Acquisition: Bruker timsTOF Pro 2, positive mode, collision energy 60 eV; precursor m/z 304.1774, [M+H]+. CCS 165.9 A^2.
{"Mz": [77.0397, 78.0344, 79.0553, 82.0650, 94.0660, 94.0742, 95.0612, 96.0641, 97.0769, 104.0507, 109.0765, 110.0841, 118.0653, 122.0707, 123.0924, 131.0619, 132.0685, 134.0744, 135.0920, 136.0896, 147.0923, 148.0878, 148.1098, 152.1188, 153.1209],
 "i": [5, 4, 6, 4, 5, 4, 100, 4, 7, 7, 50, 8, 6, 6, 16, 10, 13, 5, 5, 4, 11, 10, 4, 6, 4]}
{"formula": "C15H21N5O2", "rdbe": "8", "smiles": "Cc1cc(CC(=O)NC2CCOC2c2cnn(C)c2C)n[nH]1"}
